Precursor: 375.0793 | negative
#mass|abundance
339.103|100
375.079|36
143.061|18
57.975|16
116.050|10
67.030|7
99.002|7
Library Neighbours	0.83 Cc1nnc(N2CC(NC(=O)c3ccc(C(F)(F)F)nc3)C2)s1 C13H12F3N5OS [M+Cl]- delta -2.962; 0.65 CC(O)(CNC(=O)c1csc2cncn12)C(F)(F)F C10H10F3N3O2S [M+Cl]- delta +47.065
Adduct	[M+Cl]-
Neutral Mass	340.1106
Formula	C16H16N6OS
Fragments	339.103 C16H15N6OS-, 143.061 C9H7N2-, 99.002 C3H3N2S-, 67.030 C3H3N2-
Smiles	Cc1nnc(N2CC(NC(=O)c3cccc(-n4cccn4)c3)C2)s1
Instrument	Orbitrap ID-X
Collision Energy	stepped or merged NCE 15/20/60
